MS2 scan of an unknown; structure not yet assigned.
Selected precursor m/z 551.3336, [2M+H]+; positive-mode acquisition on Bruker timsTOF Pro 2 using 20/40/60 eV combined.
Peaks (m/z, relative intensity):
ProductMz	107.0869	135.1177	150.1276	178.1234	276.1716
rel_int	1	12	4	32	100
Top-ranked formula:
C15H21N3O2
Give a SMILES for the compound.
Cc1nocc1NC(=O)N1CC2CC3CC(C2)CC1C3
